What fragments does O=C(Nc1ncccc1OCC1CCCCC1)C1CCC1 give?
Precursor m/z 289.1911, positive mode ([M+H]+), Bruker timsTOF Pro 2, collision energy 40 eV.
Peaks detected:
94.0298 27 C5H4NO+
111.0561 999 C5H7N2O+
147.0562 61 C8H7N2O+
165.0667 25 C8H9N2O2+
175.0875 184 C10H11N2O+
193.0979 149 C10H13N2O2+
